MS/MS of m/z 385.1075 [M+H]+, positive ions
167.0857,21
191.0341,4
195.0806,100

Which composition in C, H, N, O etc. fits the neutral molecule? C24H16O5. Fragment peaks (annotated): 195.0806 C14H11O+, 191.0341 C10H7O4+, 167.0857 C13H11+. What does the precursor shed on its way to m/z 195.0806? C10H6O4. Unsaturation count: 17. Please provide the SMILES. O=C(OC(C(=O)c1ccccc1)c1ccccc1)c1cc2ccccc2oc1=O. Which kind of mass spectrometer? Orbitrap ID-X. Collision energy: NCE 15.
